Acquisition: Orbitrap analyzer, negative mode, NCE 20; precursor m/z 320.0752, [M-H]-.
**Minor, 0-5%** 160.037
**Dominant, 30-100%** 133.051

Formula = C14H10F3N5O
Name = 3-{[1,2,4]TRIAZOLO[1,5-A]PYRIDIN-8-YL}-1-[3-(TRIFLUOROMETHYL)PHENYL]UREA
Smiles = c1(C(F)(F)F)cccc(NC(=O)Nc2cccn3ncnc23)c1
